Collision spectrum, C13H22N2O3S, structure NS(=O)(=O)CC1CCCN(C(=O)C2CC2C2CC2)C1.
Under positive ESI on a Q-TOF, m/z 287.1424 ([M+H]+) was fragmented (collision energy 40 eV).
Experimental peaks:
Large | 79.055 [C6H7+] 81.070 [C6H9+] 179.085 [C6H15N2O2S+]
Medium | 77.039 [C6H5+] 96.081 [C6H10N+] 98.097 [C6H12N+] 109.065 [C7H9O+] 162.059 [C6H12NO2S+]
Small | 124.076 [C7H10NO+] 136.113 [C9H14N+] 152.107 [C9H14NO+] 178.159 [C12H20N+]
